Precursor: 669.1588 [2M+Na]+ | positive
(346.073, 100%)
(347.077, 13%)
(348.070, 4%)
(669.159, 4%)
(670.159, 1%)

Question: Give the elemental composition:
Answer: C15H15ClFN3O2
Question: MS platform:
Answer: Bruker timsTOF Pro 2
Question: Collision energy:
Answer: 20 eV
Question: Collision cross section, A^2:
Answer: 242.8
